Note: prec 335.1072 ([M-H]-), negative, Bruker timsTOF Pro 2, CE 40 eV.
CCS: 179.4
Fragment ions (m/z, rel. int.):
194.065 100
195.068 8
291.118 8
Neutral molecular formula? C16H20N2O4S
Report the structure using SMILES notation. OC(=O)C1C2CCCC2CN1C(=O)c1csc(C2CCCO2)n1
